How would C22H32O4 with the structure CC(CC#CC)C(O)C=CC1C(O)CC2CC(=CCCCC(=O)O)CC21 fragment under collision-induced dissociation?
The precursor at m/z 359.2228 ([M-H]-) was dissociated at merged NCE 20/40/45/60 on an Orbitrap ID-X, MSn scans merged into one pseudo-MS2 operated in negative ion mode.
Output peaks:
BEGIN PEAKS
41.0029[22] C2HO-
59.0134[30] C2H3O2-
231.1382[67] C15H19O2-
249.1487[45] C15H21O3-
323.2004[26] C22H27O2-
341.2105[141] C22H29O3-
359.2211[1000] C22H31O4-
END PEAKS
